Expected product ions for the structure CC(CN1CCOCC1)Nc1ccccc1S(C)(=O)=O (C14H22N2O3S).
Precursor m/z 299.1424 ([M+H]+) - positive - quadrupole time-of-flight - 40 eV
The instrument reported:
84.081 64 C5H10N+
86.060 32 C4H8NO+
98.097 33 C6H12N+
118.065 28 C8H8N+
128.107 999 C7H14NO+
132.081 43 C9H10N+
133.089 57 C9H11N+
212.075 88 C10H14NO2S+
